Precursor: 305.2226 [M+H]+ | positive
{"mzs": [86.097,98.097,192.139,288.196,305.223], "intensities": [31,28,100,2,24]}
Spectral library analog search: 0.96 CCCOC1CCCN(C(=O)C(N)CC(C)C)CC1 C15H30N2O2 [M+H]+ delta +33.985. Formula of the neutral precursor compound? C18H28N2O2. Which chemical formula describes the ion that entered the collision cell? C18H29N2O2+. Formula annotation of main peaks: 192.139 C12H18NO+, 98.097 C6H12N+, 86.097 C5H12N+. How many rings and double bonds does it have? 6. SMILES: CC(C)CC(N)C(=O)N1CCC(COc2ccccc2)CC1. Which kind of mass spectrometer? Bruker timsTOF Pro 2. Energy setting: 20/40/60 eV combined. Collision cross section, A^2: 176.0.
